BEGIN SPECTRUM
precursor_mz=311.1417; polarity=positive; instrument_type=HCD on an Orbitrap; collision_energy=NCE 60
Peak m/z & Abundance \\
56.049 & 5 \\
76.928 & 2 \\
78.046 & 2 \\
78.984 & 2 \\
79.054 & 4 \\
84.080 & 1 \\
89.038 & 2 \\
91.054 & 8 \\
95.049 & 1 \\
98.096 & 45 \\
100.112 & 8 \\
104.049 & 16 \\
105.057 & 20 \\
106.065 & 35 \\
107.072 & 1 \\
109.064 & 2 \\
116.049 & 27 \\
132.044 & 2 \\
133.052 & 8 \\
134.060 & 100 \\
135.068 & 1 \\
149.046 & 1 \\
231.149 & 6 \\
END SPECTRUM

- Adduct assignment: [M+H]+
- what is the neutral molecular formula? C15H22N2O3S
- Degree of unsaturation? 6
- Propose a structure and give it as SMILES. CC1CCN(C(=O)c2ccccc2N(C)S(C)(=O)=O)CC1
